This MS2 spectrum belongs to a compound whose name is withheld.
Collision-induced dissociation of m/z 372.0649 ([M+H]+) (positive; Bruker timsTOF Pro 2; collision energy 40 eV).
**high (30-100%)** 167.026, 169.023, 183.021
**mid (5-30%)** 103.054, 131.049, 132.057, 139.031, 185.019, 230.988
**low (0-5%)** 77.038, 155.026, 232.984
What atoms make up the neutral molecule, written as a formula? C14H17ClF3NO3S
Give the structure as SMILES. O=S(=O)(NC(CC)CC(F)(F)F)c1cc(Cl)c2c(c1)CC(C)O2
